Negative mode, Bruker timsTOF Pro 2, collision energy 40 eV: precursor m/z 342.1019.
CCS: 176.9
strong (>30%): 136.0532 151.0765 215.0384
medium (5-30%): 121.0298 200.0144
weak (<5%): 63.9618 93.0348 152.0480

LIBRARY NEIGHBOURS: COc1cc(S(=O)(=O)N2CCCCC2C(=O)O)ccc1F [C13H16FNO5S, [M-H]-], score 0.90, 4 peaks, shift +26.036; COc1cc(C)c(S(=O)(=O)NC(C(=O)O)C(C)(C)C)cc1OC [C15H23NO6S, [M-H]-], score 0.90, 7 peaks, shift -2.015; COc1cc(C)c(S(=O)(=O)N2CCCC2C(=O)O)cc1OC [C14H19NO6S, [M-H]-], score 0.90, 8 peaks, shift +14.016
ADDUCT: [M-H]-
FORMULA: C15H21NO6S
GROUPS: carboxylic acid, methoxy, sulfonamide, benzene ring, piperidine
SMILES: COc1cc(C)c(S(=O)(=O)N2CCCCC2C(=O)O)cc1OC
